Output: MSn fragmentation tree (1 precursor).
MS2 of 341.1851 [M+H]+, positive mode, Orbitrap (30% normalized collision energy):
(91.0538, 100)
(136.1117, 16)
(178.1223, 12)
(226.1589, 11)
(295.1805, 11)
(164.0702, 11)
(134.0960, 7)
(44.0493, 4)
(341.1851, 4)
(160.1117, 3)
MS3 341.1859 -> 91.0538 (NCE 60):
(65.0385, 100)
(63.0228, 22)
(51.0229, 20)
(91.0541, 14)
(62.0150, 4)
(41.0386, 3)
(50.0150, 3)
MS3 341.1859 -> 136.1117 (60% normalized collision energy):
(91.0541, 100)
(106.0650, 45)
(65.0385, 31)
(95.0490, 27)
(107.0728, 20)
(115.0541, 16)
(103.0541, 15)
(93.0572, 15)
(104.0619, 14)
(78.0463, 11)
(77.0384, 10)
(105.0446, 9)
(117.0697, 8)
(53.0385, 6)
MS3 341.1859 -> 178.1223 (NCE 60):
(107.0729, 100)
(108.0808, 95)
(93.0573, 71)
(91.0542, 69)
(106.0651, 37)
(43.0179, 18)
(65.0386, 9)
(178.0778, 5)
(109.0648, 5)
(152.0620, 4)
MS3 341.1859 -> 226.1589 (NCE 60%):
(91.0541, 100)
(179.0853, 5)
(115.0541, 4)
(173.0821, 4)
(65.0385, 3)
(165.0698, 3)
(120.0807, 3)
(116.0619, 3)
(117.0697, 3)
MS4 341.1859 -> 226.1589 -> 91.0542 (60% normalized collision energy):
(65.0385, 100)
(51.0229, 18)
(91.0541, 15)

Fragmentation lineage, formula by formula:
C20H25N2O3+ -(C13H18N2O3)-> C7H7+
C20H25N2O3+ -(C11H11NO3)-> C9H14N+
C20H25N2O3+ -(C9H9NO2)-> C11H16NO+
1. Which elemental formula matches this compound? C20H24N2O3
2. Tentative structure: c1ccc(C)c(NC(=O)CC(NCc2ccccc2)C(=O)O)c1CC
